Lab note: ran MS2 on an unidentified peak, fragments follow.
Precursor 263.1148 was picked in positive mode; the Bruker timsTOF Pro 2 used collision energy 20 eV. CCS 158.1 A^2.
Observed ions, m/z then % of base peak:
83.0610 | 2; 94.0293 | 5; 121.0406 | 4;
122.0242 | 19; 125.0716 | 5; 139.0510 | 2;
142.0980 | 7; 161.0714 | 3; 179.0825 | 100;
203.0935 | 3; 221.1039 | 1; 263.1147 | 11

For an [M+H]+ ion, the uncharged species has mass 263.1148 - 1.0073 = 262.1075 Da.
At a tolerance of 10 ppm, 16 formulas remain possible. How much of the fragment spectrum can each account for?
C9H15FN4O4 -0.8 ppm, 18%
C12H14N4O3 +3.6 ppm, 100%
C7H15ClN8O +6.8 ppm, 96%
Fragment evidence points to C12H14N4O3; deviation +3.6 ppm, 8 rings plus double bonds.
Which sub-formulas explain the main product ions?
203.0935 C10H11N4O+, loss of C2H4O2
179.0825 C9H11N2O2+, loss of C3H4N2O
142.0980 C6H12N3O+, loss of C6H3NO2
125.0716 C6H9N2O+, loss of C6H6N2O2
122.0242 C6H4NO2+, loss of C6H11N3O
121.0406 C6H5N2O+, loss of C6H10N2O2
94.0293 C5H4NO+, loss of C7H11N3O2
The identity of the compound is CCC(NC(=O)c1ncccc1O)c1noc(C)n1, formula C12H14N4O3.
